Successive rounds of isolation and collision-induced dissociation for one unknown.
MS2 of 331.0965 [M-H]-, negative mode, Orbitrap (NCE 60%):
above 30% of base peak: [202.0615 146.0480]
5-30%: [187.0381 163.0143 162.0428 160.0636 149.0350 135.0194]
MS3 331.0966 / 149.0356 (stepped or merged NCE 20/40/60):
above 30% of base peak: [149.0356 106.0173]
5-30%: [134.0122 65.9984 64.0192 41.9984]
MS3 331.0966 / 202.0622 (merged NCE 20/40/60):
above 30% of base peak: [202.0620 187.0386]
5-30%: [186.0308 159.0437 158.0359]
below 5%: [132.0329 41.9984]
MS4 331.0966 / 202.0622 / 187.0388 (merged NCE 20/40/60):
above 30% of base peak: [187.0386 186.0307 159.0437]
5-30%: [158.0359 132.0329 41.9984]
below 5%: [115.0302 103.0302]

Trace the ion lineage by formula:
C16H16ClN4O2-, minus C6H8ClN gives C10H8N3O2-, minus CH3 gives C9H5N3O2-
FORMULA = C16H17ClN4O2
SMILES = CN(Cc1cc(Cl)cn1C)C(=O)c1ccc2[nH]c(=O)n(C)c2c1
